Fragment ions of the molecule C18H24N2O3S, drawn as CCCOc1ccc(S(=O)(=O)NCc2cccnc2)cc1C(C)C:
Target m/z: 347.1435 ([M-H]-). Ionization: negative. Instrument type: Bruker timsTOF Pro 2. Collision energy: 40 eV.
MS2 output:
# STRONG [>30%]
239.119 134.074 64.971 150.069
# MEDIUM [5-30%]
169.008 150.072 347.143 63.963
# WEAK [<5%]
226.074 169.015 198.035 171.026 241.092
